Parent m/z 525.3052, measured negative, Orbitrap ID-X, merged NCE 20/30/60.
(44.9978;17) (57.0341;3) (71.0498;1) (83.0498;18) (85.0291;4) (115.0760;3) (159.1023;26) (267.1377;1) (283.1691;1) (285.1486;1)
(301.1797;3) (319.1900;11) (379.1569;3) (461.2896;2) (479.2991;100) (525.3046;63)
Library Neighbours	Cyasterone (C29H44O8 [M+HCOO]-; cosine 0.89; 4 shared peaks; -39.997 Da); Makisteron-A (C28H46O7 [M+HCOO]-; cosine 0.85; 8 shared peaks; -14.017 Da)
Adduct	[M+HCOO]-
Candidate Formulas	C29H38F2N4 (+1.1 ppm), C27H44O7 (-3.6 ppm), C23H41ClN8O (-4.6 ppm), C22H44N2O9 (+4.8 ppm), C20H44N6O5S (-5.0 ppm); 41 CHNOPSFCl formulas within 5 ppm
Formula	C27H44O7
Fragments	479.2991 C27H43O7-, 319.1900 C19H27O4-, 159.1023 C8H15O3-, 85.0291 C4H5O2-, 83.0498 C5H7O-
